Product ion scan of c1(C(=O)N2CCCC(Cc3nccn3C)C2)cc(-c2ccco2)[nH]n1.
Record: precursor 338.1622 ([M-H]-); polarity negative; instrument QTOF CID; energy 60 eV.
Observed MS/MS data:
INTENSE (over 30%): [65.013 [C3HN2-],79.018 [C5H3O-],92.014,132.032,133.040 [C7H5N2O-],202.063 [C10H8N3O2-],214.099 [C12H12N3O-],242.092 [C13H12N3O2-]]
